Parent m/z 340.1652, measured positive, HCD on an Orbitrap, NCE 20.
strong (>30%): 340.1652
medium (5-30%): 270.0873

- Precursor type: [M+H]+
- Formula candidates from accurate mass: C19H21N3O3 (-1.1 ppm), C12H27ClN5O2P (-3.4 ppm), C19H24ClF2N (+4.1 ppm); 22 CHNOPSFCl formulas within 5 ppm
- Deduce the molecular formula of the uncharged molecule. C19H21N3O3
- Proposed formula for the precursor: C19H22N3O3+
- Top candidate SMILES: Cc1cc(-c2ccc(OCCC(C)C)cc2)nc2cc(C(=O)O)nn12
